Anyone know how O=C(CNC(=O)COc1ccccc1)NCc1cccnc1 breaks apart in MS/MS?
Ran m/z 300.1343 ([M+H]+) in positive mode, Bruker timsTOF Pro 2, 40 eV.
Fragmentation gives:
92.049 <100> [C6H6N+] 107.049 <62> [C7H7O+] 109.076 <58> [C6H9N2+] 77.038 <35> [C6H5+] 94.065 <28> [C6H8N+] 135.055 <22> [C7H7N2O+] 79.054 <17> [C6H7+] 80.049 <11> [C5H6N+] 121.076 <11> [C7H9N2+] 107.060 <11> [C6H7N2+] 147.056 <11> [C8H7N2O+] 146.060 <4> [C9H8NO+] 186.092 <4> 65.039 <3> [C5H5+] 178.098 <2> [C9H12N3O+]
CCS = 159.7
